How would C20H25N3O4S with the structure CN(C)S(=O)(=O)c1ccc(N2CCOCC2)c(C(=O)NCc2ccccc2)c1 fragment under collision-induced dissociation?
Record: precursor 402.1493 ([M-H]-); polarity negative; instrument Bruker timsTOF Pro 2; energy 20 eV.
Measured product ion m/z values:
(104.050,4) <C7H6N-> | (200.039,100) | (239.085,7) <C11H15N2O2S-> | (265.067,14) | (333.092,22) <C16H17N2O4S-> | (334.091,3) | (372.140,3) <C19H22N3O3S-> | (402.150,97) <C20H24N3O4S->.
CCS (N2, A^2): 199.1
